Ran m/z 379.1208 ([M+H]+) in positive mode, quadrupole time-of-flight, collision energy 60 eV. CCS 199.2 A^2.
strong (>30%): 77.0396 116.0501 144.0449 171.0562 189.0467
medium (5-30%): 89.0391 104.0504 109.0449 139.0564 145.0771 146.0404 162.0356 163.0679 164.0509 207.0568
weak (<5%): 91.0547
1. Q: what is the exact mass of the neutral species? 378.1128
2. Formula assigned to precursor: C20H16FN4O3+
3. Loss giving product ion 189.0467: C10H10N2O2
4. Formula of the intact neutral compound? C20H15FN4O3
5. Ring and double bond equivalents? 15
6. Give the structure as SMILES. O=C(Nc1ccc2c(c1F)CCNC2=O)c1cnc(Oc2ccccc2)cn1
